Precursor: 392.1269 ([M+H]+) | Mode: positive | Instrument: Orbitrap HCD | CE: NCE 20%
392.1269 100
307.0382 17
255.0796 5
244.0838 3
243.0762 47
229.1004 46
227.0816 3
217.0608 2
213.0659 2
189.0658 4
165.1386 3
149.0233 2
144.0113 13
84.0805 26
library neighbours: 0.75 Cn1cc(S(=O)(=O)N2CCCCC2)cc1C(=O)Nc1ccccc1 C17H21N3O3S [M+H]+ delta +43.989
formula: C18H21N3O5S
rdbe: 10
smiles: Cn1cc(S(=O)(=O)N2CCCCC2)cc1C(=O)Nc1ccc2c(c1)OCO2
